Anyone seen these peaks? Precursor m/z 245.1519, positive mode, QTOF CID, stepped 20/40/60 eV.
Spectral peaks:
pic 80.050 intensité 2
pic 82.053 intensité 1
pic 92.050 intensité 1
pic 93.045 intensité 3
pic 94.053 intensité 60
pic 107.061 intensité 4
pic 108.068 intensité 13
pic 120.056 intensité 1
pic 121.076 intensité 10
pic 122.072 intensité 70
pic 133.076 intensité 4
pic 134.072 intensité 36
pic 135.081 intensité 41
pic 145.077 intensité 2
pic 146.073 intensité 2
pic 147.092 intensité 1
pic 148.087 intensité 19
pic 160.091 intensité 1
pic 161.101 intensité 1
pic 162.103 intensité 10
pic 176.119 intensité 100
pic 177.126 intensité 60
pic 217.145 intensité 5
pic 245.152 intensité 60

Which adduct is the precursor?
[M+H]+
Identify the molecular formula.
C12H16N6
Write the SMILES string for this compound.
Cc1cc(N2CCC(n3ccnn3)CC2)ncn1
